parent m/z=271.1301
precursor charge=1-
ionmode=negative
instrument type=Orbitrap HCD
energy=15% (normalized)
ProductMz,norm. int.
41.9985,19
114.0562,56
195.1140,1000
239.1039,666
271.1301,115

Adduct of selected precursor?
[M-H]-
Identify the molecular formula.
C12H20N2O5
Major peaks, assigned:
239.1039 C11H15N2O4-; 195.1140 C10H15N2O2-; 114.0562 C5H8NO2-
Neutral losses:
CH4O (methanol) to 239.1039
Which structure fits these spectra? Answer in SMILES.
COC(=O)NC(C(=O)N1CCCC1C(=O)O)C(C)C
